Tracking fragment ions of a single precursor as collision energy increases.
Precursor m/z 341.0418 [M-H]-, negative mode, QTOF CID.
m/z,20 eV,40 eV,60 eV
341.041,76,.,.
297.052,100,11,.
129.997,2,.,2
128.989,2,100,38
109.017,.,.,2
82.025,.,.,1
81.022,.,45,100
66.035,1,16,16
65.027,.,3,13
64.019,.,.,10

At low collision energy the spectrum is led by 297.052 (C13H11F2N2O2S-); at high energy, 81.022 (C4H3NO-) takes over.
Q: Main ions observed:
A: 297.052 C13H11F2N2O2S-; 128.989 C4H3NO2S-; 81.022 C4H3NO-; 66.035 C4H4N-; 65.027 C4H3N-
Q: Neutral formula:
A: C14H12F2N2O4S
Q: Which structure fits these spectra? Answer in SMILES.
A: O=C(O)c1cc(S(=O)(=O)N2Cc3ccccc3C(F)(F)C2)c[nH]1
